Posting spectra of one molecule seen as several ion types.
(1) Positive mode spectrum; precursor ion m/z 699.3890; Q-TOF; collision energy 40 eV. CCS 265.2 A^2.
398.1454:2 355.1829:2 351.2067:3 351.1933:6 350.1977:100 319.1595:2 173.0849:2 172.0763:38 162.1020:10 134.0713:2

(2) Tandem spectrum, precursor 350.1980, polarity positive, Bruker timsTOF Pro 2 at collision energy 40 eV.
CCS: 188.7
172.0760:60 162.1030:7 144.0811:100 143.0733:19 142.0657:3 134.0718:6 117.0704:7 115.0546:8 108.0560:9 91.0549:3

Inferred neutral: 349.1909 from 699.3890 as [2M+H]+; 349.1907 from 350.1980 as [M+H]+
Formula	C20H23N5O
Fragments	from the [2M+H]+ precursor, 350.1977 C20H24N5O+; 172.0763 C11H10NO+; 162.1020 C9H12N3+
Smiles	C1=CCN(c2cccc(C(=O)NC3CCN(c4ncccn4)CC3)c2)C1
